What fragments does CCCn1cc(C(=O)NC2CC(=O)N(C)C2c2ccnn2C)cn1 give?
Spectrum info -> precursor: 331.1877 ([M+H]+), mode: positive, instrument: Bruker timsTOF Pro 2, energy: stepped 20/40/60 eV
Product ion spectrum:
{"Mz": [137.071, 95.024, 178.098, 331.188, 300.145, 249.135, 154.098, 150.103], "int": [100, 66, 48, 20, 13, 11, 8, 6]}
Collision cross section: 188.8
